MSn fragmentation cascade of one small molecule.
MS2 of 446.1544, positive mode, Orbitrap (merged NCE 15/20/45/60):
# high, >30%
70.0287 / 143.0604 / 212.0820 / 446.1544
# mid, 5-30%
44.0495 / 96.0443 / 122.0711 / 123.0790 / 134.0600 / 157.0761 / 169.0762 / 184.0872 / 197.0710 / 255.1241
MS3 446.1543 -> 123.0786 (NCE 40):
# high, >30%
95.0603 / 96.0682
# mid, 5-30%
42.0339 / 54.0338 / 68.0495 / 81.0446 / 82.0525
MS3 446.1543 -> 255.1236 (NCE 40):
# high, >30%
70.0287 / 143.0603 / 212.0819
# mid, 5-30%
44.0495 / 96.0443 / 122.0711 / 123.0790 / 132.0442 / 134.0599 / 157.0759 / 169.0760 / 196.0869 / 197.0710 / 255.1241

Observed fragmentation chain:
C20H19F3N7O2+ -(C6H4F3N3O)-> C14H15N4O+
{"adduct": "[M+H]+", "formula": "C20H18F3N7O2", "smiles": "CNCc1cc(Oc2ccc3c(ccn3C(=O)Nc3cc(C(F)(F)F)n(C)n3)c2)ncn1", "name": "Acrizanib"}
